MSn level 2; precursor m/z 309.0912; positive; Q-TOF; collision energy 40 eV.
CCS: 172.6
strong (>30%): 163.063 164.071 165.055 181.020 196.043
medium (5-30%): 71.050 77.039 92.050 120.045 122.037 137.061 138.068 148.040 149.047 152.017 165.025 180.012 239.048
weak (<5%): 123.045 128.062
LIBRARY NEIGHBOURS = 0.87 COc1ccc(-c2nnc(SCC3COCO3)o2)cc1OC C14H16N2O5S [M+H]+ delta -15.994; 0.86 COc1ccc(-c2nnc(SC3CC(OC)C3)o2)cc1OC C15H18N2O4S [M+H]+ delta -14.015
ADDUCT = [M+H]+
NEUTRAL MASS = 308.0831
CANDIDATE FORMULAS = C12H10F2N6O2 (+1.9 ppm), C14H16N2O4S (+2.7 ppm), C15H9FN6O (+5.6 ppm), C12H19ClFN2O2P (-5.7 ppm); 66 CHNOPSFCl formulas within 10 ppm
FORMULA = C14H16N2O4S
PRECURSOR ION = C14H17N2O4S+
FRAGMENTS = 239.048 C10H11N2O3S+; 138.068 C8H10O2+; 137.061 C8H9O2+; 77.039 C6H5+; 71.050 C4H7O+
DIAGNOSTIC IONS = 77.039 = phenyl
GROUPS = methoxy, thioether, benzene ring
SMILES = COc1ccc(-c2nnc(SC3CCOC3)o2)cc1OC
